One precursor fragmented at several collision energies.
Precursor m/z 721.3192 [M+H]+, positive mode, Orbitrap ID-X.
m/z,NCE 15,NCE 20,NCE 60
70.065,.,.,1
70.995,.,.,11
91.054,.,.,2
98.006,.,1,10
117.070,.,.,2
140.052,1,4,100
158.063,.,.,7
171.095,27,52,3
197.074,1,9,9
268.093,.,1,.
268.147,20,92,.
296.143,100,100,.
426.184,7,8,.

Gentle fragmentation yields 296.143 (C14H22N3O2S+) as the main ion, while stronger fragmentation makes 140.052 (C7H10NS+) the main ion.
{"fragments": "296.143 C14H22N3O2S+, 268.147 C13H22N3OS+, 171.095 C8H15N2S+, 140.052 C7H10NS+, 98.006 C4H4NS+", "formula": "C37H48N6O5S2", "class": "Carboxylic acids and derivatives / Amino acids, peptides, and analogues", "name": "ritonavir", "smiles": "CC(C)c1nc(CN(C)C(=O)NC(C(=O)NC(Cc2ccccc2)CC(O)C(Cc2ccccc2)NC(=O)OCc2cncs2)C(C)C)cs1"}
